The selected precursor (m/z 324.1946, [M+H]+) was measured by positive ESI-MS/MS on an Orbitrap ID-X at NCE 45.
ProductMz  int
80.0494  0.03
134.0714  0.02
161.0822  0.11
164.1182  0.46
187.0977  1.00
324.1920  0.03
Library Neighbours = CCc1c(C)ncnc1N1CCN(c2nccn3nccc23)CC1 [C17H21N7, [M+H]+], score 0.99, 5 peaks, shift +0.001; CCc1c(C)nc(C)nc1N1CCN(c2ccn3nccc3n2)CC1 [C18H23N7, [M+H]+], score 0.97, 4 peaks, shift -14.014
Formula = C21H25NO2
Fragments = 187.0977 C12H13NO+; 164.1182 C11H16O+; 161.0822 C10H11NO+
Smiles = Cc1cc(C)cc(C(=O)NCC2(c3ccccc3)CCOCC2)c1
